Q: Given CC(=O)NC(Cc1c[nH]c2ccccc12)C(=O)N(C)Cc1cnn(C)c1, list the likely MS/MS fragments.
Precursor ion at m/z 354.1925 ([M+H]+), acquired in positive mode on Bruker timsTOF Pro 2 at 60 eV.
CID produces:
| m/z | rel. int. | ion |
|---|---|---|
| 95.061 | 100 | C5H7N2+ |
| 130.066 | 15 | C9H8N+ |
| 142.066 | 10 | C10H8N+ |
| 144.082 | 13 | C10H10N+ |
| 154.066 | 24 | C11H8N+ |
| 168.080 | 8 |  |
| 171.092 | 15 | C11H11N2+ |
| 180.081 | 9 |  |
| 181.081 | 10 |  |
| 193.082 | 8 |  |
| 205.077 | 8 |  |
| 208.087 | 8 | C13H10N3+ |
| 210.103 | 12 | C13H12N3+ |
| 220.088 | 17 |  |
| 221.094 | 16 |  |
| 224.119 | 10 | C14H14N3+ |
